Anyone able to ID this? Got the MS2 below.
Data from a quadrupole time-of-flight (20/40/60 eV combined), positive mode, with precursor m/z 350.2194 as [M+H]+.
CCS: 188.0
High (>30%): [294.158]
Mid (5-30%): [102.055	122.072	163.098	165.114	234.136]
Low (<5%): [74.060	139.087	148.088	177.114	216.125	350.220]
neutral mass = 349.2114
fragments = 294.158 C13H20N5O3+, 165.114 C8H13N4+, 122.072 C6H8N3+
neutral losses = C4H8 (butene) to 294.158
formula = C17H27N5O3
rdbe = 7
groups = ester; amide; methoxy; tertiary amine; aniline nitrogen; piperazine; pyrimidine
smiles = COC(=O)CN(CC(=O)N1CCN(c2ncccn2)CC1)C(C)(C)C
